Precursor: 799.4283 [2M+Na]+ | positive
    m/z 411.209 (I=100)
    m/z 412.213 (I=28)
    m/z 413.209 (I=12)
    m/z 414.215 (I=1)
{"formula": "C22H32N2O2S", "instrument": "Bruker timsTOF Pro 2", "collision_energy": "20 eV", "ccs": "286.3"}
